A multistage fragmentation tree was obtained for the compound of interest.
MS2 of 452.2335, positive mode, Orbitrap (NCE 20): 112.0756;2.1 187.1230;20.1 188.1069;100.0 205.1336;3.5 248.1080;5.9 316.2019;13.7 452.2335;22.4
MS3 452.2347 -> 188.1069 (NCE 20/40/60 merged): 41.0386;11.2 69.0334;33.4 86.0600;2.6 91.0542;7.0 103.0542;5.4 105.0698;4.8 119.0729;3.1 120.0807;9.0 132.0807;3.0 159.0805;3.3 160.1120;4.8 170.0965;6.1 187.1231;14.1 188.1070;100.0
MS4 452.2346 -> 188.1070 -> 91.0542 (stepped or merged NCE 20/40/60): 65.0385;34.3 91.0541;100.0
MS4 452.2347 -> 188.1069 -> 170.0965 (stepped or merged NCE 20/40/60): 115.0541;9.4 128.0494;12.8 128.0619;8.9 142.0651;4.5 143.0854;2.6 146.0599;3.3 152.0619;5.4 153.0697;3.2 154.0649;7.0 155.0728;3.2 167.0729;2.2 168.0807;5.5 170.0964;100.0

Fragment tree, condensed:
C26H31FN3O3+ -(C14H17FN2O2)-> C12H14NO+ -(C5H7NO)-> C7H7+
C26H31FN3O3+ -(C14H17FN2O2)-> C12H14NO+ -(H2O)-> C12H12N+
Q: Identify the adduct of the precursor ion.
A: [M+H]+
Q: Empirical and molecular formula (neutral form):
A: C26H30FN3O3
Q: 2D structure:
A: O=C(NC(CN1CCCC1=O)c1ccccc1)C1CCCN(C(=O)Cc2ccc(F)cc2)C1
